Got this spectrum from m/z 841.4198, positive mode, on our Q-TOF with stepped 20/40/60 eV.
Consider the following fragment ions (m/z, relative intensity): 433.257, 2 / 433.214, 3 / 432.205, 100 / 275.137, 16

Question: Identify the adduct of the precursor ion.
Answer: [2M+Na]+
Question: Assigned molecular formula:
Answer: C19H31N5O3S
